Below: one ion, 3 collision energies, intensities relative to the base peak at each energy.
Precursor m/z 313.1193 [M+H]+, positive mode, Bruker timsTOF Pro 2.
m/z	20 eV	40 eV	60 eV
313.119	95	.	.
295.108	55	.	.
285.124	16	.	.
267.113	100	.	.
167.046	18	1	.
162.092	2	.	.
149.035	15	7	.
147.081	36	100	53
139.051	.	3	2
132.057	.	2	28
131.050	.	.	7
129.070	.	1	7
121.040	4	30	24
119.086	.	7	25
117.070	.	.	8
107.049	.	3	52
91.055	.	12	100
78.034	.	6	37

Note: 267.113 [C16H15N2O2+] is the top peak at low CE, replaced by 91.055 [C7H7+] once the energy is high.
Q: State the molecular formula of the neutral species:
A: C17H16N2O4
Q: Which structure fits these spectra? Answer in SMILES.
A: O=C(NC1CCCOc2ccccc21)c1ccc(C(=O)O)nc1
Q: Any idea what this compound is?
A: 5-[(2,3,4,5-tetrahydro-1-benzoxepin-5-yl)carbamoyl]pyridine-2-carboxylic acid
